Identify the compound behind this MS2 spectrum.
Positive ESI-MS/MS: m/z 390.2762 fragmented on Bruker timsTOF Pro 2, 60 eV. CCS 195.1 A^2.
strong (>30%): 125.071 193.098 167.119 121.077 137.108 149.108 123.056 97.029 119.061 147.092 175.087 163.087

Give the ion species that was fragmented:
[M+H]+
Single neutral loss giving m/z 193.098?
C12H23NO
Chemical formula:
C22H35N3O3
IHD?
7
Inferred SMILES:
CCn1ccnc1C1OCCC1C(=O)N(CC1CCCO1)C1CCC(C)CC1
